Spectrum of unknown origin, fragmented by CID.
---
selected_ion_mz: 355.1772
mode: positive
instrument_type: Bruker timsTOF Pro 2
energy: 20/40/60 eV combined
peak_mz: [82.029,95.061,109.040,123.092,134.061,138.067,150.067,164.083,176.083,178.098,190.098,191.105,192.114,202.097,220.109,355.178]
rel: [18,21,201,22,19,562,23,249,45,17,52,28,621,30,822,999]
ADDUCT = [M+H]+
PRECURSOR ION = C19H23N4O3+
FRAGMENTS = 220.109 C11H14N3O2+, 192.114 C10H14N3O+, 190.098 C10H12N3O+, 176.083 C9H10N3O+, 164.083 C8H10N3O+, 138.067 C6H8N3O+, 109.040 C5H5N2O+
FORMULA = C19H22N4O3
SMILES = COc1ccnc(N2CCC(C(=O)N3CCOc4ccccc43)CC2)n1
